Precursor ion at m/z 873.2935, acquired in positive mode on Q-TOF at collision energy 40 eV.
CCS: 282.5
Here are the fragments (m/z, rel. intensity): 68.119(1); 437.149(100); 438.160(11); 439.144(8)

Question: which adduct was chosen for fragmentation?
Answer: [2M+H]+
Question: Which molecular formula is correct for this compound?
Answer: C21H26Cl2N4O2
